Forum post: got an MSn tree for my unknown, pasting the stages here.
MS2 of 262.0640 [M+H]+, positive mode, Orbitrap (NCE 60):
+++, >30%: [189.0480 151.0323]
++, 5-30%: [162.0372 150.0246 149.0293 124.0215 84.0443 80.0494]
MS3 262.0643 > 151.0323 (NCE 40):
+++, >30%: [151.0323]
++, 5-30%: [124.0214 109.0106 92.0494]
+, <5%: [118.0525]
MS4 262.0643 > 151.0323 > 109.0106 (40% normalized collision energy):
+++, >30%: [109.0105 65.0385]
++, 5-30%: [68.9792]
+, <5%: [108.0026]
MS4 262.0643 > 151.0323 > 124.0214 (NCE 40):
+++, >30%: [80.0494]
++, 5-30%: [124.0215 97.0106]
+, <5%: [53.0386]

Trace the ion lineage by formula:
C12H12N3O2S+ -(C5H5NO2)-> C7H7N2S+ -(CH2N2)-> C6H5S+
C12H12N3O2S+ -(C5H5NO2)-> C7H7N2S+ -(CHN)-> C6H6NS+
FORMULA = C12H11N3O2S
SMILES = O=C1CCC(Nc2nc3ccccc3s2)C(=O)N1
